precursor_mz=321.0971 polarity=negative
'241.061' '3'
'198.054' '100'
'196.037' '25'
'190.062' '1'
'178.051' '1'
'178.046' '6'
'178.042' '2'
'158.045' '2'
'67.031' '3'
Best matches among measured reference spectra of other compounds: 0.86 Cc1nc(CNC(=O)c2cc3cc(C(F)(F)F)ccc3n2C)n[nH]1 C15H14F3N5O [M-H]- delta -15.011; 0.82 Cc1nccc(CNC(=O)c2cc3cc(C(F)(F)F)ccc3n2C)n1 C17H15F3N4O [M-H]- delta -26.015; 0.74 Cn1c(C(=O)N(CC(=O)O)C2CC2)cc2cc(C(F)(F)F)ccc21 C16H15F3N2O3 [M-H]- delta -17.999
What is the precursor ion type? [M-H]-
What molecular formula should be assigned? C15H13F3N4O
MS2 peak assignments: 198.054 C10H7F3N-, 196.037 C10H5F3N-, 178.046 C10H6F2N-
Q: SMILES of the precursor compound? Cn1c(C(=O)NCc2ncc[nH]2)cc2cc(C(F)(F)F)ccc21
Which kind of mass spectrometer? Bruker timsTOF Pro 2
Which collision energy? 40 eV
Collision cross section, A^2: 172.4
